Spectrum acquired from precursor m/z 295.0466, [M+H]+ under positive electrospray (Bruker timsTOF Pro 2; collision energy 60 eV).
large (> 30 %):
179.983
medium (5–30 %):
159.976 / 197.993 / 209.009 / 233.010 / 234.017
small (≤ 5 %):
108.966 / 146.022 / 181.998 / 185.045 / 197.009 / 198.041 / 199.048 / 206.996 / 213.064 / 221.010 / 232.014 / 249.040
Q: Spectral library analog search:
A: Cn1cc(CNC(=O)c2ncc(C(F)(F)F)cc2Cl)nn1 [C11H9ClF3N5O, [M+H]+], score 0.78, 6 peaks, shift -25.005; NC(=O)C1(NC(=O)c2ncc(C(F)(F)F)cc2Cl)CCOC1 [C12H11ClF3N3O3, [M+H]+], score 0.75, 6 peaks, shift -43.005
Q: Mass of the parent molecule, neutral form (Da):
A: 294.0383
Q: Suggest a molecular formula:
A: C11H10ClF3N2O2
Q: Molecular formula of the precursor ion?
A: C11H11ClF3N2O2+
Q: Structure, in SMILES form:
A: O=C(O)C1CCCN1c1ncc(C(F)(F)F)cc1Cl
